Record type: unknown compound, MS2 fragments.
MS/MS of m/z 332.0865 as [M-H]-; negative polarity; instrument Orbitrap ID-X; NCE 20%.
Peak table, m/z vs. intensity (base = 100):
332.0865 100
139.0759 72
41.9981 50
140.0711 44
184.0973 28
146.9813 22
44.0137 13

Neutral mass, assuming [M-H]-: 332.0865 + 1.0073 = 333.0938 Da.
Of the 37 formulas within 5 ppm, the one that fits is C15H18ClF2NO3 (-1.7 ppm, RDBE 6).
Interpreting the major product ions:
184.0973 C9H14NO3-, loss of C6H3ClF2
146.9813 C6H2ClF2-, loss of C9H15NO3
140.0711 C7H10NO2-, loss of C8H7ClF2O
139.0759 C8H11O2-, loss of C7H6ClF2NO
44.0137 CH2NO-, loss of C14H15ClF2O2
41.9981 CNO-, loss of C14H17ClF2O2; cyanate
Here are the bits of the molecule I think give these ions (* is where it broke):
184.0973 *C(=O)NC(CCO)C1CCOCC1
146.9813 *c1cc(F)c(F)cc1Cl
140.0711 *C(=O)NC(*)C1CCOCC1
These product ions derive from O=C(NC(CCO)C1CCOCC1)c1cc(F)c(F)cc1Cl, molecular formula C15H18ClF2NO3.
